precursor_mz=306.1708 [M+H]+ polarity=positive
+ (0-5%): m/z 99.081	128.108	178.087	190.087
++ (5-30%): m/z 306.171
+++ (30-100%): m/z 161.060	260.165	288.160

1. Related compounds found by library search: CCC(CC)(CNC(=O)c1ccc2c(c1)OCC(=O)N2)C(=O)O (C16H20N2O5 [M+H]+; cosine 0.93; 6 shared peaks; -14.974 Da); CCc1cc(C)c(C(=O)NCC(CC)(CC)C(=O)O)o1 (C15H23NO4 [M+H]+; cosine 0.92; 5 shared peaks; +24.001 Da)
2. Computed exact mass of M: 305.1627
3. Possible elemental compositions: C17H23NO4 (+2.7 ppm), C15H25F2NOS (+3.4 ppm), C12H23F4NO3 (+6.9 ppm), C8H22F3N7S (+8.4 ppm); 18 CHNOPSFCl formulas within 10 ppm
4. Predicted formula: C17H23NO4
5. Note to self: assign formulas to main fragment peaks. 288.160 C17H22NO3+, 260.165 C16H22NO2+, 161.060 C10H9O2+
6. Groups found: carboxylic acid, amide, benzene ring
7. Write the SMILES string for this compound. CCC(CC)(CNC(=O)c1ccc2c(c1)CCOC2)C(=O)O
8. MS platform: Bruker timsTOF Pro 2
9. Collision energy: 20 eV
10. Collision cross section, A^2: 175.8
